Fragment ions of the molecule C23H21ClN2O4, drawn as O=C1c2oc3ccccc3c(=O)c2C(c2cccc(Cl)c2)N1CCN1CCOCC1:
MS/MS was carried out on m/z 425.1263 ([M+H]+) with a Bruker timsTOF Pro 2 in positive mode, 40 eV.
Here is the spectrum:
high: 338.058
mid: 114.092; 139.031; 226.050; 295.022; 310.064; 425.128
low: 190.042; 200.035; 218.038; 234.069; 269.037; 302.082
